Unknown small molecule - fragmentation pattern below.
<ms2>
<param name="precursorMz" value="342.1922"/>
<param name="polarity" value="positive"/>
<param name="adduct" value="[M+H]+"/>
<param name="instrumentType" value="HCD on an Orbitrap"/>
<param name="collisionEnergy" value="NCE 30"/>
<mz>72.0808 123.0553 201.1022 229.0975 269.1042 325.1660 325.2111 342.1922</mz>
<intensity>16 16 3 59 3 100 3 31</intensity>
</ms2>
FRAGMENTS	325.1660 C18H21N4O2+, 229.0975 C13H13N2O2+, 201.1022 C12H13N2O+, 123.0553 C6H7N2O+, 72.0808 C4H10N+
FORMULA	C18H23N5O2
SMILES	Cc1cc(C(=O)Nc2ccc(C(N)=O)c(N3CCCCC3)c2)n(C)n1
